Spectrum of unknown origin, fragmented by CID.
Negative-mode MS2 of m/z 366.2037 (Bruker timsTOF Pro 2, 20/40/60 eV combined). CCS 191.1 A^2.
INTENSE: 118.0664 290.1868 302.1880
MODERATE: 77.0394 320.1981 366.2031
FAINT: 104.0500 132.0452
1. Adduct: [M+HCOO]-
2. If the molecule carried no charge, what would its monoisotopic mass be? 321.2052
3. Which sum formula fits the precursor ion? C18H28N3O5-
4. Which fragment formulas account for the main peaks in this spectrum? 320.1981 C17H26N3O3-, 302.1880 C17H24N3O2-, 290.1868 C16H24N3O2-, 118.0664 C8H8N-, 77.0394 C6H5-
5. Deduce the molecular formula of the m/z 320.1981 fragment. C17H26N3O3-
6. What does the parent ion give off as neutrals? CH2O2 (formic acid from the adduct) to 320.1981
7. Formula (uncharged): C17H27N3O3
8. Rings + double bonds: 6
9. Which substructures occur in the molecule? alcohol; tertiary amine; urea; benzene ring; morpholine
10. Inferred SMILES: CC1(C)CN(CCNC(=O)NC(CO)c2ccccc2)CCO1
